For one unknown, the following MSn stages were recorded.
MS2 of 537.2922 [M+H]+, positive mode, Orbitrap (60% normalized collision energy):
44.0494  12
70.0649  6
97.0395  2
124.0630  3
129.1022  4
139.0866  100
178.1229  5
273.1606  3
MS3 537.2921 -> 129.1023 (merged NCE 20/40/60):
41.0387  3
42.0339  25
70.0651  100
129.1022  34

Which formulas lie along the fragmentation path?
C26H41N4O8+ -(C20H28N2O7)-> C6H13N2O+
{"formula": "C26H40N4O8", "smiles": "Cc1cc(OCCCNCCC(N)=O)ccc1Cc1c(OC2OC(CO)C(O)C(O)C2O)n[nH]c1C(C)C"}
